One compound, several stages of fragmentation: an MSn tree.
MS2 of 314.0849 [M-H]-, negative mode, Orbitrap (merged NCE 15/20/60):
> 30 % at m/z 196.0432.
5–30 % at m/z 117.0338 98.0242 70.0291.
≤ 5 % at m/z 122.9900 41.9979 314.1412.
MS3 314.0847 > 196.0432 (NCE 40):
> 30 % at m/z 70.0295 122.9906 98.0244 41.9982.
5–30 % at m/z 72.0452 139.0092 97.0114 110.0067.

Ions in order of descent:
C17H16NO3S- -(C8H6O)-> C9H10NO2S-
Q: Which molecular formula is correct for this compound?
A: C17H17NO3S
Q: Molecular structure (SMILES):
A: c1ccc2cc(C(C)(O)CNC(=O)Cc3ccsc3)oc2c1
